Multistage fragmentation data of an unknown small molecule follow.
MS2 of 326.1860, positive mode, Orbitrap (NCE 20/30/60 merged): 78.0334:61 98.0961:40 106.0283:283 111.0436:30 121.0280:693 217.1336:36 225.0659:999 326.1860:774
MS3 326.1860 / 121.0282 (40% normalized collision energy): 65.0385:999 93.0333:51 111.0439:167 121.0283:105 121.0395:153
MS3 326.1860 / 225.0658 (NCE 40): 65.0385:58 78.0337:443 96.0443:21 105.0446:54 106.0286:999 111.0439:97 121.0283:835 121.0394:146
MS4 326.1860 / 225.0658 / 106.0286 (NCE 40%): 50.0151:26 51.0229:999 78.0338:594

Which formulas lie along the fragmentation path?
C19H24N3O2+, minus C6H15N gives C13H9N2O2+, minus C7H5NO gives C6H4NO+
Which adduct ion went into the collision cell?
[M+H]+
Identify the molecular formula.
C19H23N3O2
Deduced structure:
CCCN(CCC)C(=O)c1ccc(NC(=O)c2ccncc2)cc1
Q: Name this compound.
N-{4-[(dipropylamino)carbonyl]phenyl}isonicotinamide
